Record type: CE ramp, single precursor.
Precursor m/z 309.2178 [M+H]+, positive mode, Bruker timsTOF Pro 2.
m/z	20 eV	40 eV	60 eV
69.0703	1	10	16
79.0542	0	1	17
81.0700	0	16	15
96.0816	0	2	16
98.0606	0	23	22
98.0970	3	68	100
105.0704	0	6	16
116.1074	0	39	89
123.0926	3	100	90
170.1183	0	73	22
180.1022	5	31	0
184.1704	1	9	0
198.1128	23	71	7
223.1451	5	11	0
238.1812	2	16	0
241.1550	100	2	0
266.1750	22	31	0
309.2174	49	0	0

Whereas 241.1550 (C12H21N2O3+) is the most intense fragment under gentle conditions, 98.0970 (C6H12N+) prevails under harsh ones.
FRAGMENTS	266.1750 C15H24NO3+; 241.1550 C12H21N2O3+; 238.1812 C14H24NO2+; 223.1451 C12H19N2O2+; 198.1128 C10H16NO3+; 180.1022 C10H14NO2+; 170.1183 C9H16NO2+; 123.0926 C7H11N2+
FORMULA	C17H28N2O3
SMILES	C1CCCC1OCC1CCN(C(=O)C2CC(=O)N(C)C2)CC1
